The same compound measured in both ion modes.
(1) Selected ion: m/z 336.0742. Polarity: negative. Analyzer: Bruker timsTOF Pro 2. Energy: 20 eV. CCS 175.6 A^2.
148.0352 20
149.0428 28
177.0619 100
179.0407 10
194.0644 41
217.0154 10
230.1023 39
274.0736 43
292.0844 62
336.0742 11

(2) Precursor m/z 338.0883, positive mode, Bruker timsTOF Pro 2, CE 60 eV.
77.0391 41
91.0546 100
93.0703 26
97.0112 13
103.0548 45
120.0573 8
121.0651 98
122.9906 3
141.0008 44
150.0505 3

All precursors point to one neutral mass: 337.0815 from 336.0742 as [M-H]-; 337.0810 from 338.0883 as [M+H]+.
Formula: C16H19NO3S2
Fragments: from the [M+H]+ precursor, 141.0008 C6H5O2S+; 103.0548 C8H7+; 97.0112 C5H5S+; 91.0546 C7H7+; 77.0391 C6H5+
Smiles: CC(c1ccc(S(C)=O)cc1)N(C)Cc1csc(C(=O)O)c1
